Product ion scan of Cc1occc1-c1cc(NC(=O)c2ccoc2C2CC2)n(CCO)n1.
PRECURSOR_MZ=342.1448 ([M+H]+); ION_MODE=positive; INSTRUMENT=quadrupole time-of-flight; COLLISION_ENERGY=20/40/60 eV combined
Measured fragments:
{"productMz": [77.0395,79.0553,107.0501,135.0450,179.0712,190.0984,342.1459],
 "RelativeIntensity": [30,26,70,100,66,3,71],
 "label": ["C6H5+","C6H7+","C7H7O+","C8H7O2+","","C10H12N3O+","C18H20N3O4+"]}
